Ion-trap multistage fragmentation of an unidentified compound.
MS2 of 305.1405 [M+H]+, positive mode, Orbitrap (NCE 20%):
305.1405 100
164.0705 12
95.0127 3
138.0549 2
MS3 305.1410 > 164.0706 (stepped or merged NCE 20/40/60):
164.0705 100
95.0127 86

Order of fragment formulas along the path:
C15H18FN4O2+ -(C6H8FN3)-> C9H10NO2+
Candidate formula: C15H17FN4O2. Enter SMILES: n1cnc(N2CCN(C(=O)c3ccco3)CC2)c(F)c1CC.
